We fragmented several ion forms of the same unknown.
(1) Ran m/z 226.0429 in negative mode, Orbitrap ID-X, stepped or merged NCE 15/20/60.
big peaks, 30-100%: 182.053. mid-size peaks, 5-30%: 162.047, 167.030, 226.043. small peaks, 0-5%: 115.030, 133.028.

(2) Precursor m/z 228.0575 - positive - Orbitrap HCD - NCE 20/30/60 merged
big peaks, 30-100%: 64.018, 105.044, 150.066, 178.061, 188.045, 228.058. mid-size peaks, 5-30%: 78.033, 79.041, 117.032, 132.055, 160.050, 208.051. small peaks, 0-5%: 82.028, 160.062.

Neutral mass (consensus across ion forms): 227.0502 from 226.0429 as [M-H]-; 227.0502 from 228.0575 as [M+H]+
{"formula": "C9H7F2N3O2", "fragments": "from the [M-H]- precursor, 182.053 C8H6F2N3-, 167.030 C7H3F2N3-, 162.047 C8H5FN3-, 133.028 C6H3N3O-", "smiles": "Cn1ncc2nc(C(F)F)c(C(=O)O)cc21"}
